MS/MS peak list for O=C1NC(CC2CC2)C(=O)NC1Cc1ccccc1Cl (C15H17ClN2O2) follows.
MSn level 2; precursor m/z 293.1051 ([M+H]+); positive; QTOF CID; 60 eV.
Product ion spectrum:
89.040;131|91.055;205|113.038;69|118.066;199|119.074;154|125.015;999|126.032;80|137.017;83
